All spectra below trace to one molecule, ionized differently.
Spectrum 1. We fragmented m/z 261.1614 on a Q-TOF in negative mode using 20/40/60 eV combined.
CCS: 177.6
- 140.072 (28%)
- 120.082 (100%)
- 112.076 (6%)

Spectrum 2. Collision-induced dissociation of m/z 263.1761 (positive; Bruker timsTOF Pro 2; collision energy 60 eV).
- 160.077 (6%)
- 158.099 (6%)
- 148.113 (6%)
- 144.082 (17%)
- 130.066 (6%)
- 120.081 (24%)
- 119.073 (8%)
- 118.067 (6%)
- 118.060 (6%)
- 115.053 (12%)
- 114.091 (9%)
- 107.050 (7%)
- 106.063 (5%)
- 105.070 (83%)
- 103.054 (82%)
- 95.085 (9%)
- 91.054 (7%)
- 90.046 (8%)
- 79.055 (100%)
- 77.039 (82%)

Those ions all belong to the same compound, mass 262.1687 from 261.1614 as [M-H]-; 262.1688 from 263.1761 as [M+H]+.
1. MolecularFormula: C15H22N2O2
2. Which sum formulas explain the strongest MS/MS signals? from the [M-H]- precursor, 140.072 C7H10NO2-; 120.082 C8H10N-; 112.076 C6H10NO-
3. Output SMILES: CCCNC(=O)CCC(=O)Nc1c(C)cccc1C
